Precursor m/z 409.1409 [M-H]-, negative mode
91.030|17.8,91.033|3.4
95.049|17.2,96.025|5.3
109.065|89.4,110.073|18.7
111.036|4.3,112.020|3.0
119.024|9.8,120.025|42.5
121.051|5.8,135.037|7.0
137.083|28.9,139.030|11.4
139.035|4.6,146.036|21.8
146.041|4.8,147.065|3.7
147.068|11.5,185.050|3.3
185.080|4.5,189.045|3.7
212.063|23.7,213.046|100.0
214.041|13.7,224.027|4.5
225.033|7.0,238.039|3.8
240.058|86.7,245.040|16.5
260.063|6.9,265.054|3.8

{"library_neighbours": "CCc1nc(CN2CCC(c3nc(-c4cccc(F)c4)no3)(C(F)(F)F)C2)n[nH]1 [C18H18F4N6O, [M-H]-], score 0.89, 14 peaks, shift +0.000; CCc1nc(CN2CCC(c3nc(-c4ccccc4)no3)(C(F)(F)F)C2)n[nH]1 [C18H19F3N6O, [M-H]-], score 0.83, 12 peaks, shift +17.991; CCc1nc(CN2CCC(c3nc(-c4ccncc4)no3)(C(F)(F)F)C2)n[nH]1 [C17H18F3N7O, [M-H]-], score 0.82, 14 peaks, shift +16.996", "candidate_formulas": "C18H18F4N6O (+0.9 ppm), C14H27Cl2F3N4O2 (+4.5 ppm), C13H27ClF3N4O3P (+5.0 ppm); 169 CHNOPSFCl formulas within 10 ppm", "formula": "C18H18F4N6O", "fragments": "212.063 C12H7FN3-; 137.083 C6H9N4-; 110.073 C5H8N3-", "smiles": "CCc1nc(CN2CCC(c3nc(-c4ccc(F)cc4)no3)(C(F)(F)F)C2)n[nH]1", "instrument": "Bruker timsTOF Pro 2", "collision_energy": "60 eV", "ccs": "187.0"}
